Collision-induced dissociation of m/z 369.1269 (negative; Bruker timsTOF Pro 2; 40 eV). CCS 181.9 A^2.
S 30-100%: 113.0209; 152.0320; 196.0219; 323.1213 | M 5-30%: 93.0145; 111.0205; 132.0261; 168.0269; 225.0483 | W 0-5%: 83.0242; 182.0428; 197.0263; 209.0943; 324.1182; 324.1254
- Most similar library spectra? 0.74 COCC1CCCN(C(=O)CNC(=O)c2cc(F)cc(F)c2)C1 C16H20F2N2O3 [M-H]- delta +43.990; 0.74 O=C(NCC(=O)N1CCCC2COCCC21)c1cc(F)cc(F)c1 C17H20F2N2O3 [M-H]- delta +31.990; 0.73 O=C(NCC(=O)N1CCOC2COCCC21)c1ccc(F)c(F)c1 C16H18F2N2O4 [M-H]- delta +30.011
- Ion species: [M+HCOO]-
- What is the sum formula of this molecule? C16H18F2N2O3
- Output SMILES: O=C(NCC(=O)N1CC2(CCOCC2)C1)c1cc(F)cc(F)c1
